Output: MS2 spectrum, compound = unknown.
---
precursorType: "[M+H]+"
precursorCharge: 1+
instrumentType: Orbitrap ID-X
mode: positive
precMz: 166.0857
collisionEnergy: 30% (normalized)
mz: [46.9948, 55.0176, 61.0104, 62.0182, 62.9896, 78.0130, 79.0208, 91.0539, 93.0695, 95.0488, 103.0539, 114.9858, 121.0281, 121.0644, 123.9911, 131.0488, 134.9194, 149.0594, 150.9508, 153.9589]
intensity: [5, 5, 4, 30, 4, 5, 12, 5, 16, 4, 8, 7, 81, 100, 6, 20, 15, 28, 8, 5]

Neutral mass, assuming [M+H]+: 166.0857 - 1.0073 = 165.0784 Da.
2 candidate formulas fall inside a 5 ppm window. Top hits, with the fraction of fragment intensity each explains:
C4H12ClN5 +1.8 ppm, 0%
C9H11NO2 -3.4 ppm, 67%
Fragment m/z 121.0644 (C8H9O+) is derivable from C9H11NO2 only; C4H12ClN5 lacks the atoms for it.
Fragment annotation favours C9H11NO2, with a -3.4 ppm error and RDBE of 5.
Peak-by-peak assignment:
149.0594 C9H9O2+, loss of ammonia (H3N)
131.0488 C9H7O+, loss of H5NO
121.0644 C8H9O+, loss of formamide (or NH3 + CO) (CH3NO)
121.0281 C7H5O2+, loss of C2H7N
103.0539 C8H7+, loss of CH5NO2
93.0695 C7H9+, loss of C2H3NO2
91.0539 C7H7+, loss of C2H5NO2
These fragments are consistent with 2-ETHOXYBENZAMIDE, C9H11NO2 (CCOc1ccccc1C(N)=O).
